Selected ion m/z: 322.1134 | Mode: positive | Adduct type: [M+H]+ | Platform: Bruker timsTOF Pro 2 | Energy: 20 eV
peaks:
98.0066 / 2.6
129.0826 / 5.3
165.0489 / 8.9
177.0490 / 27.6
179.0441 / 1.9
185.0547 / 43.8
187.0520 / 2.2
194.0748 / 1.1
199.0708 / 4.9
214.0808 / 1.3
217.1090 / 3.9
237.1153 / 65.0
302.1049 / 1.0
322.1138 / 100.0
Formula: C14H16FN5OS
Groups: amide, tertiary amine, pyrrolidine, thiazole
Smiles: O=C(NCC1CC(F)CN1Cc1nccs1)c1ccnnc1
